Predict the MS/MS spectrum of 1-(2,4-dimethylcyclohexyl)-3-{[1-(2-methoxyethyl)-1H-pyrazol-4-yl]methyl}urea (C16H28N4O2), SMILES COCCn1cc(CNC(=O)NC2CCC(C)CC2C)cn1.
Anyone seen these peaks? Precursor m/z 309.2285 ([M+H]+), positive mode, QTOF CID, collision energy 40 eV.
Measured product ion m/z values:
Tall (30-100%): m/z 95.061 [C5H7N2+] / 127.088 [C6H11N2O+] / 139.088 [C7H11N2O+]
Medium (5-30%): m/z 81.046 [C4H5N2+] / 107.061 [C6H7N2+] / 150.067 [C7H8N3O+] / 182.093 [C8H12N3O2+]
Short (0-5%): m/z 109.077 [C6H9N2+]
